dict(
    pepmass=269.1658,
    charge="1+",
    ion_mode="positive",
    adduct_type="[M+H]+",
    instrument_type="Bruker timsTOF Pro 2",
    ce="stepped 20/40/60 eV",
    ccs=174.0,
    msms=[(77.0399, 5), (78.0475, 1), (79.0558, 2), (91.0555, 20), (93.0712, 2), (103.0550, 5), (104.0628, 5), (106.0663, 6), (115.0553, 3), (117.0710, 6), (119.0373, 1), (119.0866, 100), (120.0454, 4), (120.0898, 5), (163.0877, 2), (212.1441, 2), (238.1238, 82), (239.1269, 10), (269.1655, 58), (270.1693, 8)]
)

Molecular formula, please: C17H20N2O. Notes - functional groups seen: amide, aniline nitrogen, benzene ring. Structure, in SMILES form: CNC(=O)c1ccc(NCc2ccc(C)c(C)c2)cc1.
